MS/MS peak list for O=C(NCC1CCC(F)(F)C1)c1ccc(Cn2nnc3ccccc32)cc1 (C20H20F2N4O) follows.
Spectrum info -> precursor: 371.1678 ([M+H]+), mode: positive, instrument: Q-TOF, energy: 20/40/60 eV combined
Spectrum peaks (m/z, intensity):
>30%: [106.065 [C7H8N+] 134.060 [C8H8NO+] 252.120 [C14H16F2NO+] 371.169 [C20H21F2N4O+]]
5-30%: [90.047 91.054 [C7H7+] 118.042 120.081 [C8H10N+] 148.076 [C9H10NO+] 204.119 224.125 [C13H16F2N+] 234.110 [C14H14F2N+] 351.162 [C20H20FN4O+]]
<5%: [79.055 [C6H7+] 105.070 119.073]
